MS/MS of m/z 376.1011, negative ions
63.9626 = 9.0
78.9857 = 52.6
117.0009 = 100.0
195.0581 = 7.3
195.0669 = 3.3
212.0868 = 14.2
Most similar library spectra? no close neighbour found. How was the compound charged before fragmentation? [M+HCOO]-. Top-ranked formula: C13H21N3O3S2. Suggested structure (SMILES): CC(C)c1nc(CCNC(=O)NC2CCS(=O)(=O)C2)cs1. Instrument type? Bruker timsTOF Pro 2. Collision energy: 40 eV. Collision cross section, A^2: 189.8.
